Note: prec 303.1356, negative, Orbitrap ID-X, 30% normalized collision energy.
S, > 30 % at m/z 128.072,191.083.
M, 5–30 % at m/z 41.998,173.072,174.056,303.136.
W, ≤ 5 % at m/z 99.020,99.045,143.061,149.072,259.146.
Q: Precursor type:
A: [M-H]-
Q: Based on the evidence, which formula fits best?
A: C16H20N2O4
Q: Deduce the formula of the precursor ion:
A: C16H19N2O4-
Q: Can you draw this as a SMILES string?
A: Cc1cccc(C(=O)NCC(=O)NCC2(C(=O)O)CCC2)c1
